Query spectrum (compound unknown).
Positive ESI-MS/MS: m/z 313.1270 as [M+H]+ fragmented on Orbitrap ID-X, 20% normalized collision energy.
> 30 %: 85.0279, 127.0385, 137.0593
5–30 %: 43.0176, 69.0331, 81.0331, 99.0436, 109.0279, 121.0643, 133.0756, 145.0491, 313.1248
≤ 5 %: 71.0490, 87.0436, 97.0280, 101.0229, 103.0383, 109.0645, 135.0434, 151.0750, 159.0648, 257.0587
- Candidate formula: C15H20O7
- Proposed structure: COc1ccc(C2OCC3OC(OC)C(O)C(O)C3O2)cc1
